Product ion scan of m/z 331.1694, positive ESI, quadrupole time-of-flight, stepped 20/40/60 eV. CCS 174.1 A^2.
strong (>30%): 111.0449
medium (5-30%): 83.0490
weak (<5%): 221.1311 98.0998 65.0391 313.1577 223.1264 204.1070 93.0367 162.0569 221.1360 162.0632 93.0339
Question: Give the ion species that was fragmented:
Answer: [M+H]+
Question: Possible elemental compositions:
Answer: C14H24FN4O2P (+0.1 ppm), C15H26N2O4S (+2.4 ppm), C9H27N6O3PS (+5.5 ppm), C16H27O5P (+7.6 ppm), C14H29F2O2PS (+8.3 ppm); 47 CHNOPSFCl formulas within 10 ppm
Question: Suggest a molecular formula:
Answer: C15H26N2O4S
Question: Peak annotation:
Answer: 221.1311 C9H21N2O2S+, 111.0449 C6H7O2+, 83.0490 C5H7O+
Question: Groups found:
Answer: alcohol; secondary amine; sulfonamide; piperidine; furan
Question: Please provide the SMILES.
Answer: CC1CN(S(=O)(=O)C(C)C)CCC1NCc1ccc(CO)o1
